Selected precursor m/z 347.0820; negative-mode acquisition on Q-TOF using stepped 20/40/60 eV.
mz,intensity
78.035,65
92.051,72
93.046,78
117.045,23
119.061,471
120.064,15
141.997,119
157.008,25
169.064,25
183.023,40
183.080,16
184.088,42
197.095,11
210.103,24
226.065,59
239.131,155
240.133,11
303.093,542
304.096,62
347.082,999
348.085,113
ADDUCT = [M-H]-
CANDIDATE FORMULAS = C20H16ClF3 (0.0 ppm), C15H16N4O4S (+0.1 ppm), C14H27Cl2FS2 (-6.5 ppm), C8H16F3N6O4P (-8.6 ppm); 106 CHNOPSFCl formulas within 10 ppm
FORMULA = C15H16N4O4S
NEUTRAL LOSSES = CO2 (carbon dioxide) to 303.093
GROUPS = carboxylic acid, sulfonamide, pyridine, piperazine
SMILES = O=C(O)c1cccc(N2CCN(S(=O)(=O)c3cccnc3)CC2)n1
NAME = 6-[4-(pyridine-3-sulfonyl)piperazin-1-yl]pyridine-2-carboxylic acid
